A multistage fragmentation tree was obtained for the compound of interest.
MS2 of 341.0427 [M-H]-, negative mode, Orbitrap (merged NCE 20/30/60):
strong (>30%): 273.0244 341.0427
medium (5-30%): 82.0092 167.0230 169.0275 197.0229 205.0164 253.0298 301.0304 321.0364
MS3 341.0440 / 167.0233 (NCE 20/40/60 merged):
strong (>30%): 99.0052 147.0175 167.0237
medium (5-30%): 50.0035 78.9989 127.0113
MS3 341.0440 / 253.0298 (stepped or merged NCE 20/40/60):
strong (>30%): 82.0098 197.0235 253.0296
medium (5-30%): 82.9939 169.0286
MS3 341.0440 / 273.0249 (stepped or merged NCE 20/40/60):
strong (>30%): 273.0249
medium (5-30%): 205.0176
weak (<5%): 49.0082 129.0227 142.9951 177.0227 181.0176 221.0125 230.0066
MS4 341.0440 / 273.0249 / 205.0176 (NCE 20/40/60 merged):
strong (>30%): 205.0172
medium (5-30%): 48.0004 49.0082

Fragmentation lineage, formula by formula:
C11H10ClF4N4O2-, minus C6H7ClN2O2 gives C5H3F4N2-
C11H10ClF4N4O2-, minus CH3F3O gives C10H7ClFN4O-
FORMULA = C11H11ClF4N4O2
SMILES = Cc1c(Cl)c(C(=O)N2N=C(C(F)F)CC2(O)C(F)F)nn1C
